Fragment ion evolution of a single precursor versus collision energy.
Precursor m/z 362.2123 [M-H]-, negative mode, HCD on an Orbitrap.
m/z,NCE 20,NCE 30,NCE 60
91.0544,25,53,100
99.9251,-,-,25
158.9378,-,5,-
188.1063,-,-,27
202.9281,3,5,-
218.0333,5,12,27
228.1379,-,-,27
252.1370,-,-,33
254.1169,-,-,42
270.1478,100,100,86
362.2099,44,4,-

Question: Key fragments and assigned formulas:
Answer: 254.1169 C16H16NO2-; 252.1370 C17H18NO-; 228.1379 C15H18NO-; 188.1063 C12H14NO-; 91.0544 C7H7-
Question: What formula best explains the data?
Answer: C24H29NO2
Question: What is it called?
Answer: 9-Benzyl-3,3,6,6-tetramethyl-3,4,6,7,9,10-hexahydro-1,8(2H,5H)-acridinedione
Question: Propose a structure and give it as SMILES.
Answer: CC1(C)CC(=O)C2=C(C1)NC1=C(C(=O)CC(C)(C)C1)C2Cc1ccccc1
